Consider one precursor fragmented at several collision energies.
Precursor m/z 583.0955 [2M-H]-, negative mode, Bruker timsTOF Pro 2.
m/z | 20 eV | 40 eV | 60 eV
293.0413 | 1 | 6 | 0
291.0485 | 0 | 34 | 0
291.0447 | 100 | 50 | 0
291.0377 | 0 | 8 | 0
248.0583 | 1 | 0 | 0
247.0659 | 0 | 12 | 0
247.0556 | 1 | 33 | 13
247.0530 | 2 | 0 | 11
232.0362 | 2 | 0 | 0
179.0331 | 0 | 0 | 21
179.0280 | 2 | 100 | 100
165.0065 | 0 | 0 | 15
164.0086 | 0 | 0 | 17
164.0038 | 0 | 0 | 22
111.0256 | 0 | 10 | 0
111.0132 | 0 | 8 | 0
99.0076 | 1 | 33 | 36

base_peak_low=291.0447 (C13H11N2O4S-); base_peak_high=179.0280 (C8H7N2OS-)
What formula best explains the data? C13H12N2O4S. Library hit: 1-(6-methoxy-1,3-benzothiazol-2-yl)-5-oxopyrrolidine-3-carboxylic acid. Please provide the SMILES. COc1ccc2nc(N3CC(C(=O)O)CC3=O)sc2c1.
